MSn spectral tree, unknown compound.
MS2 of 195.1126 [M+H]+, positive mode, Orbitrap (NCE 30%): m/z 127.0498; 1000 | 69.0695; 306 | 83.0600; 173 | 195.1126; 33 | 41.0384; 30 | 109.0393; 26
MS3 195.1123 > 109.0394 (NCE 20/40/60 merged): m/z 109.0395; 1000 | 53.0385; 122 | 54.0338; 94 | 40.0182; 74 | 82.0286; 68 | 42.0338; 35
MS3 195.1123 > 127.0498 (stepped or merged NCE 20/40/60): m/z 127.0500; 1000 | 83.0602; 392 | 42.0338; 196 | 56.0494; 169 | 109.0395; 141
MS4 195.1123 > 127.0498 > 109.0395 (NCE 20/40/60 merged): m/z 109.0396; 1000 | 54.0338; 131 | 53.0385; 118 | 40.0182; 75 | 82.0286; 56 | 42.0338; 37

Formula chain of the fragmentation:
C10H15N2O2+ -(C5H10O)-> C5H5N2O+
C10H15N2O2+ -(C5H8)-> C5H7N2O2+ -(H2O)-> C5H5N2O+
formula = C10H14N2O2
smiles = Cc1c(C(=O)O)cnn1C1CCCC1
